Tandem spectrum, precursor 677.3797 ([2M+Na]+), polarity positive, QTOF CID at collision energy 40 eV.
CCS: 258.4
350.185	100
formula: C19H25N3O2
fragments: 350.185 C19H25N3NaO2+
rdbe: 9
